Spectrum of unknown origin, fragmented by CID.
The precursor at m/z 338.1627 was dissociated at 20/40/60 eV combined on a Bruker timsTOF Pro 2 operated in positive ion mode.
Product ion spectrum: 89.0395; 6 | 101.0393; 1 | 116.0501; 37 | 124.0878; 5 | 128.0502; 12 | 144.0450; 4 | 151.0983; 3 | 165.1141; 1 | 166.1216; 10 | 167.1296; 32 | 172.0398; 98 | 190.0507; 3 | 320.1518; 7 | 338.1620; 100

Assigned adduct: [M+H]+. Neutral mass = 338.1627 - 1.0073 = 337.1554 Da.
35 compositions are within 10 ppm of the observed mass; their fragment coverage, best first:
C15H20FN5O3 +1.2 ppm, 100%
C18H19N5O2 +4.6 ppm, 100%
C15H23N5O2S -5.4 ppm, 97%
C13H20ClN9 +7.1 ppm, 95%
C9H21FN9O2P +4.3 ppm, 81%
Result: C18H19N5O2 (+4.6 ppm, RDBE 12). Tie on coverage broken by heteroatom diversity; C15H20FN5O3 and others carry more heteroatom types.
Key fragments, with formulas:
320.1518 C18H18N5O+, loss of water (H2O)
172.0398 C10H6NO2+, loss of C8H14N4
167.1296 C8H15N4+, loss of C10H5NO2
128.0502 C9H6N+, loss of C9H14N4O2
116.0501 C8H6N+, loss of C10H14N4O2
Conclusion: 3-[3-(propan-2-yl)-5H,6H,7H,8H-[1,2,4]triazolo[4,3-a]pyrazine-7-carbonyl]-1,2-dihydroquinolin-2-one, C18H19N5O2, CC(C)c1nnc2n1CCN(C(=O)c1cc3ccccc3[nH]c1=O)C2.
